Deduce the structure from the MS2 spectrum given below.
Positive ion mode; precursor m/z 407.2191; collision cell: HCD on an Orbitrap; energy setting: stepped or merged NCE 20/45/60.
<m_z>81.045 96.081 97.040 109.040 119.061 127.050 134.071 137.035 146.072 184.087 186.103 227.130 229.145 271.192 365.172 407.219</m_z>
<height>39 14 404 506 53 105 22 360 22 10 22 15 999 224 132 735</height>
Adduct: [M+H]+
List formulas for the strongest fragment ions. 271.192 C16H23N4+, 229.145 C13H17N4+, 137.035 C6H5N2O2+, 109.040 C5H5N2O+, 97.040 C4H5N2O+
Which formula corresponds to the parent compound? C22H26N6O2
What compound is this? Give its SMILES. CC(C)n1c(N2CC3CN(C(=O)Cn4ncccc4=O)CC3C2)nc2ccccc21
